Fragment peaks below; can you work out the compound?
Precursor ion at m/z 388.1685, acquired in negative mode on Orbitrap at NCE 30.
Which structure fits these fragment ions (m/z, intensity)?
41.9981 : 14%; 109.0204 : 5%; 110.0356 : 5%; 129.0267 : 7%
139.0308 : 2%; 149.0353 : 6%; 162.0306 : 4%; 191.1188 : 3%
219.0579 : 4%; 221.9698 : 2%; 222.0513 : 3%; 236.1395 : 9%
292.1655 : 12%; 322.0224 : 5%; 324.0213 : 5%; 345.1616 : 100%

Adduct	[M-H]-
Neutral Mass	389.1762
Neutral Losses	CHNO (isocyanic acid) to 345.1616
Formula	C17H25F2N3O5
Groups	amide; alcohol; pyrimidine
Smiles	C(C)CC(CCC)C(=O)Nc1ccn(C2OC(CO)C(O)C2(F)F)c(=O)n1
